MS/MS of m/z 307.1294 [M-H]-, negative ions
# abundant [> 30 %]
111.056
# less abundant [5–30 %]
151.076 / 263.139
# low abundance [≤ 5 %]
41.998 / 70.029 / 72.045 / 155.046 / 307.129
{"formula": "C15H20N2O5", "neutral_losses": "CO2 (carbon dioxide) to 263.139", "diagnostic_ions": "41.998 = cyanate", "rdbe": "7", "smiles": "COc1cc(CN2CCNC(=O)C2CC(=O)O)cc(OC)c1", "instrument": "Orbitrap ID-X", "collision_energy": "NCE 30"}
